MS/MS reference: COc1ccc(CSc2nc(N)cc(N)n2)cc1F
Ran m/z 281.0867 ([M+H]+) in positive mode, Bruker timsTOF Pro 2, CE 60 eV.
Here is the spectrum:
{"msms": [[77.039, 100], [139.056, 90], [96.038, 89], [105.034, 37], [124.032, 28], [109.045, 25], [91.055, 11], [95.030, 8], [83.030, 7]]}
Collision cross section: 163.0
